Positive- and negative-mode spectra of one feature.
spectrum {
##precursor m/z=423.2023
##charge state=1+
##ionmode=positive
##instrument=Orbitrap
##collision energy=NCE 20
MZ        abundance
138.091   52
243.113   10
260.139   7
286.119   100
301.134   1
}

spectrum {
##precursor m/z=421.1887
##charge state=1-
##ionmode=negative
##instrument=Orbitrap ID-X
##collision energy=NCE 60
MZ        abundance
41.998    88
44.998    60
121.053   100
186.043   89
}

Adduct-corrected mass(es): 422.1950 from 423.2023 as [M+H]+, 422.1960 from 421.1887 as [M-H]-.
- Formula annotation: C23H26N4O4
- Exercise: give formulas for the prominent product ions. from the [M-H]- precursor, 41.998 CNO-
- Proposed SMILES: CCOc1ccc(-c2ccc(=O)n(CCNC(=O)Nc3cc(C)ccc3OC)n2)cc1
